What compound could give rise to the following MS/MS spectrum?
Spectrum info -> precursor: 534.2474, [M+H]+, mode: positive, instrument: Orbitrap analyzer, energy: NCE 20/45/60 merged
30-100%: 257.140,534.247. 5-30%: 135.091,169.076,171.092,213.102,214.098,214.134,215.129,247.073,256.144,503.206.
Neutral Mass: 533.2402
Precursor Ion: C30H31F3N5O+
Fragments: 503.206 C29H26F3N4O+; 257.140 C14H17N4O+; 215.129 C12H15N4+; 213.102 C13H13N2O+; 135.091 C8H11N2+
Neutral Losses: CH5N (methylamine) to 503.206
Formula: C30H30F3N5O
Rdbe: 17
Smiles: CNC(=O)CCc1cc(-c2ccc(-c3ccc(C(F)(F)F)cc3)cc2)nn1-c1ccc(N2CCNCC2)cc1
Name: ILK-IN-2
